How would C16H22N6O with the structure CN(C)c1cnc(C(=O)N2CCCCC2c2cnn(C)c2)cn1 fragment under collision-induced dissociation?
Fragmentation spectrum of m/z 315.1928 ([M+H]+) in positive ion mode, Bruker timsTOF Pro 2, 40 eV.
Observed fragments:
m/z	int
150.067	47
149.108	8
140.082	2
122.072	28
95.061	100
80.038	12
